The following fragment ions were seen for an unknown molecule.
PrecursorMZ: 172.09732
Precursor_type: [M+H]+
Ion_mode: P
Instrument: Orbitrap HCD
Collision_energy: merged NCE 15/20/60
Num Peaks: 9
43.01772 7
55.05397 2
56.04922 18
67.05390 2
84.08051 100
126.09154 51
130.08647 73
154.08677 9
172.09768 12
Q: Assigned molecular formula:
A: C8H13NO3
Q: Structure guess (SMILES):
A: CC(=O)N1CCCCC1C(=O)O
